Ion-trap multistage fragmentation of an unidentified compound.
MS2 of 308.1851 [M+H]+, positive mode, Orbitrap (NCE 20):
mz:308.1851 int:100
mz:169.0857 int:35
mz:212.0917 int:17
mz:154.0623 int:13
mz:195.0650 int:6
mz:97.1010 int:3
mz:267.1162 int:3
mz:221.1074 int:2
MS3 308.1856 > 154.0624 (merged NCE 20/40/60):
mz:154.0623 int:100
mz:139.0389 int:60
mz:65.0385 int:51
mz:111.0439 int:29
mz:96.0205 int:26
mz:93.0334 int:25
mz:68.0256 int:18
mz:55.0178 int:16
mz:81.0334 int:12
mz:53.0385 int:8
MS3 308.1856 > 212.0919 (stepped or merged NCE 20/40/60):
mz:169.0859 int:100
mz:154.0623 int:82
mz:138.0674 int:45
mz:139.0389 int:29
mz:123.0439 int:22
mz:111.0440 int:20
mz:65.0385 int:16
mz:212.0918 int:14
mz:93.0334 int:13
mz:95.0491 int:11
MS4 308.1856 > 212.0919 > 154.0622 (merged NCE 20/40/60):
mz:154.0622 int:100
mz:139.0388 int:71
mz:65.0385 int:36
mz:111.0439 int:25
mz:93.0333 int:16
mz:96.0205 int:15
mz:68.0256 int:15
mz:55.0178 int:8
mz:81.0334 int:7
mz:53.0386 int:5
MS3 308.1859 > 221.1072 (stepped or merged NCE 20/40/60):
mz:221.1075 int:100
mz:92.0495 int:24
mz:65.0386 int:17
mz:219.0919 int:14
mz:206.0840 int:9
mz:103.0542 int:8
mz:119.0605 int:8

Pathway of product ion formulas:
C17H26NO4+ -(C9H16NO)-> C8H10O3+
C17H26NO4+ -(C7H12)-> C10H14NO4+ -(C2H4NO)-> C8H10O3+
FORMULA: C17H25NO4
SMILES: COc1cc(C(=O)NC2CCC(C)CC2)cc(OC)c1OC
